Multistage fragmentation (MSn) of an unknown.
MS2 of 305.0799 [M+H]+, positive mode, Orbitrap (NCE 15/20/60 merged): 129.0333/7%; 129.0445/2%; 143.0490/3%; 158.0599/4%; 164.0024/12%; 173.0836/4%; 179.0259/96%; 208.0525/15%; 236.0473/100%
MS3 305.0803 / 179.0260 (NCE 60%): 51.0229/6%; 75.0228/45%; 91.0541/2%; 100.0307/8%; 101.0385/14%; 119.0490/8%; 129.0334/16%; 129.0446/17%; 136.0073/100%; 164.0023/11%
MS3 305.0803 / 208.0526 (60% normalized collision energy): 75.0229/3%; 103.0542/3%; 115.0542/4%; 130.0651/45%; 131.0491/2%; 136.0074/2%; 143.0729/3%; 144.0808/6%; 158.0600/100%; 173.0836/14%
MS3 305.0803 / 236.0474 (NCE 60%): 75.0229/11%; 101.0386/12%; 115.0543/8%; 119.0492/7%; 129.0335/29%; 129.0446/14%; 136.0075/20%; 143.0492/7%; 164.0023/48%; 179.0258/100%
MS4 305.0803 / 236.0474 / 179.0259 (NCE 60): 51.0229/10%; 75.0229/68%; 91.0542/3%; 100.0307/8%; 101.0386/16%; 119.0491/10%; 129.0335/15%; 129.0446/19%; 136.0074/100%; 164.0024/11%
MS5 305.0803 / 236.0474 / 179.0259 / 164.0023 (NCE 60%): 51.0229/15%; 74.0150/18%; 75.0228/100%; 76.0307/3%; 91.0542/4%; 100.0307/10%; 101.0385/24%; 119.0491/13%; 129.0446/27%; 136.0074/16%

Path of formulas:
C14H14ClN4O2+, minus C4H6N4O gives C10H8ClO+
C14H14ClN4O2+, minus C3H3N3O gives C11H11ClNO+
C14H14ClN4O2+, minus C2H3N3 gives C12H11ClNO2+, minus C2H3NO gives C10H8ClO+, minus CH3 gives C9H5ClO+
FORMULA	C14H13ClN4O2
SMILES	COc1ccc(-c2ccc(CNn3cnnc3)o2)cc1Cl
